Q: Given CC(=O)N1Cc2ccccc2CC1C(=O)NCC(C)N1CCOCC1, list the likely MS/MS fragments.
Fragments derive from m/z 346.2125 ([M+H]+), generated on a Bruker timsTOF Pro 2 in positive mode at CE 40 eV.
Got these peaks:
- +++, 30-100%: 132.0818
- ++, 5-30%: 86.0603 128.1078 174.0920
- +, 0-5%: 128.0712 130.0655
Collision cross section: 178.0
